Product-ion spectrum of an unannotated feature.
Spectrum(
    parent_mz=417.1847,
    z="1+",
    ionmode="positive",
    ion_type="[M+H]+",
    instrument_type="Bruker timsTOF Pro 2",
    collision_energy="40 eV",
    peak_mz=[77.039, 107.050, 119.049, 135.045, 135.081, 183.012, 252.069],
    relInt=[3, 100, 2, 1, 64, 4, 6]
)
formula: C22H28N2O4S
smiles: CCOc1ccc(CN(C)C(=O)c2cc(S(=O)(=O)N3CCCC3)ccc2C)cc1
